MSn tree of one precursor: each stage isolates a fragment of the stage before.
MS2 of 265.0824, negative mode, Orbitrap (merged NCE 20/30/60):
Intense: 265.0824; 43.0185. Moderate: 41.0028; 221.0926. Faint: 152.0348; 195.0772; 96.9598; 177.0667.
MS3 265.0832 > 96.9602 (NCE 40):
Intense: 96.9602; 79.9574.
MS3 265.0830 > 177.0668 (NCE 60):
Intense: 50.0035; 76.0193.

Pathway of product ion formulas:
C12H13N2O5- -(C3H4O3)-> C9H9N2O2-
{"adduct": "[M-H]-", "formula": "C12H14N2O5", "smiles": "COc1ccc(C(=O)N2CCOC(C(=O)O)C2)cn1"}
